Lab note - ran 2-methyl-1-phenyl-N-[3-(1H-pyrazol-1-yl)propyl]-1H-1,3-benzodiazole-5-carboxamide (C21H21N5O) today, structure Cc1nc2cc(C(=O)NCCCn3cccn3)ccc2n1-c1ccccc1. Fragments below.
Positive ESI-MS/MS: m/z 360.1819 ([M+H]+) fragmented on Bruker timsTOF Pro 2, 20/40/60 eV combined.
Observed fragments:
104.050	2
166.066	15
167.073	11
207.092	14
235.088	100
292.146	5
360.183	15
Collision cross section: 192.9
